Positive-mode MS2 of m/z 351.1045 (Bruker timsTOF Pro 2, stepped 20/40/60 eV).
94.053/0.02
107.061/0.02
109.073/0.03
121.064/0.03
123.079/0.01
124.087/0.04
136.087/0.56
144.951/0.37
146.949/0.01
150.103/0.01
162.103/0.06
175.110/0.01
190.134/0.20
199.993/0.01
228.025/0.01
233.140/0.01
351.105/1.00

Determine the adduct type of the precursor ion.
[M+H]+
What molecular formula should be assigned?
C16H19ClN4OS
Annotate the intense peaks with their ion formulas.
190.134 C11H16N3+; 162.103 C9H12N3+; 144.951 C5H2ClOS+; 136.087 C7H10N3+; 124.087 C6H10N3+
Give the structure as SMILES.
s1ccc(Cl)c1C(=O)NC1CCN(c2cc(CC)ncn2)CC1
So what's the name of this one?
3-chloro-N-[1-(6-ethylpyrimidin-4-yl)piperidin-4-yl]thiophene-2-carboxamide
